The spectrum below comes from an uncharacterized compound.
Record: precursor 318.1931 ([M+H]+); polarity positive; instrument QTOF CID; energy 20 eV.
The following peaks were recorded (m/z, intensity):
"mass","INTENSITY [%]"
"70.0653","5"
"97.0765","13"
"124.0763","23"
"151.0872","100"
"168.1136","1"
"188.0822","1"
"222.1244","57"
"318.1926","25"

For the [M+H]+ case the neutral comes to 318.1931 - 1.0073 = 317.1858 Da.
formula_candidates=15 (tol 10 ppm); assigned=C16H23N5O2; error=+2.0 ppm; rdbe=8
MS2 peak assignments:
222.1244 C11H16N3O2+, loss of C5H8N2
151.0872 C8H11N2O+, loss of C8H13N3O
124.0763 C7H10NO+, loss of C9H14N4O
97.0765 C5H9N2+, loss of C11H15N3O2
70.0653 C4H8N+, loss of C12H16N4O2; pyrrolinium (proline/pyrrolidine immonium)
The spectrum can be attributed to 3-(3,5-dimethyl-1H-pyrazol-1-yl)-1-[2-(5-ethyl-1,2,4-oxadiazol-3-yl)pyrrolidin-1-yl]propan-1-one, C16H23N5O2, CCc1nc(C2CCCN2C(=O)CCn2nc(C)cc2C)no1.
